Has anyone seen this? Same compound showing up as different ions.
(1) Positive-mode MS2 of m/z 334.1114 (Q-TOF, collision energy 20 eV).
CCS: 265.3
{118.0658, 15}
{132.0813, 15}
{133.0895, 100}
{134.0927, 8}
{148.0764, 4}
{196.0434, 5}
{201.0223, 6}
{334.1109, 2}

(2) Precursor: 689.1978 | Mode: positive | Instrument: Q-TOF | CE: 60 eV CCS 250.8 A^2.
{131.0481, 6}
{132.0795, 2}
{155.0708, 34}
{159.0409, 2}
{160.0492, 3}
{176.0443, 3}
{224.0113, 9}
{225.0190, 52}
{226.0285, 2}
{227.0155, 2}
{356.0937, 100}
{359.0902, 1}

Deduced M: 333.1041 from 334.1114 as [M+H]+; 333.1043 from 689.1978 as [2M+Na]+.
Which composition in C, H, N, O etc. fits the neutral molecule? C17H19NO4S. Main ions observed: from the [2M+Na]+ precursor, 356.0937 C17H19NNaO4S+, 225.0190 C8H10NaO4S+, 160.0492 C8H9NaO2+. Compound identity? 1-(2,4-dimethoxybenzenesulfonyl)-2-methyl-2,3-dihydro-1H-indole. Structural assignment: COc1ccc(S(=O)(=O)N2c3ccccc3CC2C)c(OC)c1.
